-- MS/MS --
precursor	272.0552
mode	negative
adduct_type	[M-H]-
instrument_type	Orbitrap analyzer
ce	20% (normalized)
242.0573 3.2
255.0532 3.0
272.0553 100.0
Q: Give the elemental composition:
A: C14H11NO5
Q: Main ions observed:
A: 242.0573 C14H10O4-
Q: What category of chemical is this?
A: Benzenoids > Benzene and substituted derivatives > Benzophenones
Q: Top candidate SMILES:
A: c1c(C(=O)c2ccc(C)cc2)cc([N+](=O)[O-])c(O)c1O
Q: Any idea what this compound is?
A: Tolcapone
